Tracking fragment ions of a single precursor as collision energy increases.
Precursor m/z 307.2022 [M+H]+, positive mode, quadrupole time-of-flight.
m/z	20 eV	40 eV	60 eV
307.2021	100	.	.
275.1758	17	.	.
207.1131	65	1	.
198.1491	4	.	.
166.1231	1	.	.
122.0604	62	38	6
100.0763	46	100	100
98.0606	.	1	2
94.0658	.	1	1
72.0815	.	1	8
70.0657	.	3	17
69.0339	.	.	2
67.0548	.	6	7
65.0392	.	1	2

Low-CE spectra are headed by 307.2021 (C17H27N2O3+); high-CE spectra are headed by 100.0763 (C5H10NO+).
State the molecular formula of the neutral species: C17H26N2O3
Top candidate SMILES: COC1CCCC1C1COCCN1Cc1ncc(C2CC2)o1
Which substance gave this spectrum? 4-[(5-cyclopropyl-1,3-oxazol-2-yl)methyl]-3-(2-methoxycyclopentyl)morpholine
